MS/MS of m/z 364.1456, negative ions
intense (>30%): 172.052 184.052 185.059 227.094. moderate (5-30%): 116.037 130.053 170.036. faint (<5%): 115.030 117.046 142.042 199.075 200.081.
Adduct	[M-H]-
Formula	C16H23N5O3S
Fragments	227.094 C12H11N4O-; 184.052 C10H6N3O-; 172.052 C9H6N3O-
Smiles	CCN(CC)S(=O)(=O)N1CCN(C(=O)c2ccc3[nH]cnc3c2)CC1
Name	4-(1H-1,3-benzodiazole-5-carbonyl)-N,N-diethylpiperazine-1-sulfonamide
Instrument	Bruker timsTOF Pro 2
Collision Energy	60 eV
Ccs	191.5
